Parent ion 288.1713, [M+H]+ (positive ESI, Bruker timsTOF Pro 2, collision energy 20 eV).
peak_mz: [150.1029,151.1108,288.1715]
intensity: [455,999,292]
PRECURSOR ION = C16H22N3O2+
FORMULA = C16H21N3O2
GROUPS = benzene ring
SMILES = c12nnc(C(C)Oc3ccc(OCC)cc3)n1CCCC2
